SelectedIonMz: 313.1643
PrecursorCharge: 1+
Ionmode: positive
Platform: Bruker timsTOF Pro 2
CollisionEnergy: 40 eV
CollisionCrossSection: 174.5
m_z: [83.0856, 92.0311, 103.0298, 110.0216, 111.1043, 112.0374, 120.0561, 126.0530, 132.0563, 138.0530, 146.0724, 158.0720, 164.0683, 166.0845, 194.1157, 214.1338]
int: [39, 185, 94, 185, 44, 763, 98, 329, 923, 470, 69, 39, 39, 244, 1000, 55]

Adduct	[M+H]+
Neutral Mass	312.1562
Formula	C15H19F3N4
Precursor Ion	C15H20F3N4+
Fragments	194.1157 C9H15F3N+, 166.0845 C7H11F3N+, 138.0530 C5H7F3N+, 132.0563 C7H6N3+, 126.0530 C4H7F3N+, 112.0374 C3H5F3N+, 110.0216 C3H3F3N+, 92.0311 C3H4F2N+
Smiles	N#Cc1ccc(NCCC2CCN(CC(F)(F)F)CC2)nc1
